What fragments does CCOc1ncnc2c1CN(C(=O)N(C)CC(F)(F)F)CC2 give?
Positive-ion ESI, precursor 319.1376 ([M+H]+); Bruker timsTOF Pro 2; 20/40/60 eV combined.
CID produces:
strong (>30%): 123.056 319.139 [C13H18F3N4O2+]
medium (5-30%): 80.050 96.045 97.041 108.045 151.051 151.087 178.062 [C8H8N3O2+] 206.093 [C10H12N3O2+] 291.107 [C11H14F3N4O2+]
weak (<5%): 140.033 [C4H5F3NO+]
Ion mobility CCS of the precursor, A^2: 165.8
